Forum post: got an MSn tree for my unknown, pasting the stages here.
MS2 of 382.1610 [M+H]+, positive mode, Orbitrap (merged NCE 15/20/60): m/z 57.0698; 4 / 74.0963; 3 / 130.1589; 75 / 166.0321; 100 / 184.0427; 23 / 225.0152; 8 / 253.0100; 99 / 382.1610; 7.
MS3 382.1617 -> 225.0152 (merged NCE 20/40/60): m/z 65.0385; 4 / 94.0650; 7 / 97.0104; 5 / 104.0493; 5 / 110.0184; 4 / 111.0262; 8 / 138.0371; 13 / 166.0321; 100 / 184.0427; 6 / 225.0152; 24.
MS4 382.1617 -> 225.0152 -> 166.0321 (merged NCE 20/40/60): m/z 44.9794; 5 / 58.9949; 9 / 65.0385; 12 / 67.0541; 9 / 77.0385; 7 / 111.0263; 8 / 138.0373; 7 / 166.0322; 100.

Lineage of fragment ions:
C18H28N3O2S2+ -(C9H19NO)-> C9H9N2OS2+ -(CHNS)-> C8H8NOS+
Predicted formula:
C18H27N3O2S2
Structure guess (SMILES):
C(CCC)N(CCCC)C(=O)CSc1nc2sc(C)c(C)c2c(=O)[nH]1
